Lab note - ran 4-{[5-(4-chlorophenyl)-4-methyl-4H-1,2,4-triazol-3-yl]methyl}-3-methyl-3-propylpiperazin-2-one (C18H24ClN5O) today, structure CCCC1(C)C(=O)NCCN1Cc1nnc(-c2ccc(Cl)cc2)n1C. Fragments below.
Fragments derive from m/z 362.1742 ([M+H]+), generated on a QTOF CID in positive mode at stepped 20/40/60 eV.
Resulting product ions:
strong (>30%): 127.087 140.107 141.139 169.134 334.179
medium (5-30%): 112.112 362.174
CCS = 193.8
